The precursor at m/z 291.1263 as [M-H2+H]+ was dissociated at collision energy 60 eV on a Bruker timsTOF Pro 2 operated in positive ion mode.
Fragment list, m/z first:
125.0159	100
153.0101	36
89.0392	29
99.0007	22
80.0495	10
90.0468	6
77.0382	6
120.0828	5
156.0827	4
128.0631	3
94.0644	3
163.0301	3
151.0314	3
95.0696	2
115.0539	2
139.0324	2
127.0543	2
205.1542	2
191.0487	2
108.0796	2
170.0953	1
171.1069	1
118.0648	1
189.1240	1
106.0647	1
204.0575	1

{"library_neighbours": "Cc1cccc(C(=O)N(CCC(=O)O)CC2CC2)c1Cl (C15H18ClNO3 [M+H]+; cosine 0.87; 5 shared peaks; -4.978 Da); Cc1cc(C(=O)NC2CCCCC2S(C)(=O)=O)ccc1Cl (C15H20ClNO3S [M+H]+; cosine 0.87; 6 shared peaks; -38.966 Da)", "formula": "C16H21ClN2O", "precursor_ion": "C16H20ClN2O+", "diagnostic_ions": "125.0159 = chlorobenzyl, 77.0382 = phenyl", "smiles": "c1c(C)ccc(C(=O)NCC2CCN(C3CC3)C2)c1Cl", "name": "2-chloro-N-[(1-cyclopropylpyrrolidin-3-yl)methyl]-4-methylbenzamide"}
